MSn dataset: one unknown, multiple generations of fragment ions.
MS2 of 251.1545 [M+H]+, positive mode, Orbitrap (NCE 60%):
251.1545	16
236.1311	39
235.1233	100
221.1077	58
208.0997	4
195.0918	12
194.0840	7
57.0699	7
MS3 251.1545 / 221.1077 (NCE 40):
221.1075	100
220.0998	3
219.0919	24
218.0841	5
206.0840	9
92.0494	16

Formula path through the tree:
C17H19N2+, minus C2H6 gives C15H13N2+
Which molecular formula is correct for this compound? C17H18N2. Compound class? Organoheterocyclic compounds > Benzimidazoles > Phenylbenzimidazoles. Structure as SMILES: CC(C)(C)c1ccc(-c2nc3ccccc3[nH]2)cc1.
